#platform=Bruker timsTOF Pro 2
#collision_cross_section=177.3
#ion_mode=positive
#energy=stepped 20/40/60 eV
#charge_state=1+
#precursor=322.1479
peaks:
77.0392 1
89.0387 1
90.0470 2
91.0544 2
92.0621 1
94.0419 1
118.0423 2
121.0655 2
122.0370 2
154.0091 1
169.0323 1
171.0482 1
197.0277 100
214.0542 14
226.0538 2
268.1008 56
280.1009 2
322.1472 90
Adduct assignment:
[M+H]+
Which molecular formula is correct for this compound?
C17H23NO3S
Can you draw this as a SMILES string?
O=S(C)(=O)c1cc(C(=O)N(C2CCC2)C2CCC2)ccc1C
